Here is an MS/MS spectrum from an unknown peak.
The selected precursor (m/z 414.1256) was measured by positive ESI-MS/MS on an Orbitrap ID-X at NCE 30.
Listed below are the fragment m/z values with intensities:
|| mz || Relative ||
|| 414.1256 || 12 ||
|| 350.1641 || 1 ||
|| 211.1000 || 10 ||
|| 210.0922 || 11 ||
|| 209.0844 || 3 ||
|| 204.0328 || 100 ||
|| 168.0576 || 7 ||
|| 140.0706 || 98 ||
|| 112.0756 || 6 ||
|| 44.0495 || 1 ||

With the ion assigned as [M+H]+, the free molecule has mass 414.1256 - 1.0073 = 413.1183.
formula_candidates=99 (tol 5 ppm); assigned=C18H24ClN3O4S; error=+1.7 ppm; rdbe=8
Diagnostic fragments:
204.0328 C7H10NO4S+, loss of C11H15ClN2
168.0576 C9H11ClN+, loss of C9H14N2O4S
140.0706 C7H10NO2+, loss of C11H15ClN2O2S
112.0756 C6H10NO+, loss of C12H15ClN2O3S
The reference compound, Cc1ccc(Cl)cc1N1CCN(S(=O)(=O)CCN2C(=O)CCCC2=O)CC1, has the formula C18H24ClN3O4S.
